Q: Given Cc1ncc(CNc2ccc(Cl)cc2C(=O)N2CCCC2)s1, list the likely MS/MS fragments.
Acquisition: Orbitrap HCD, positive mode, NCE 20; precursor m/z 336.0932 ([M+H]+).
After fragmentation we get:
{"mz": [112.022, 154.006, 225.079],
 "height": [100, 10, 55],
 "label": ["C5H6NS+", "C7H5ClNO+", "C11H14ClN2O+"]}
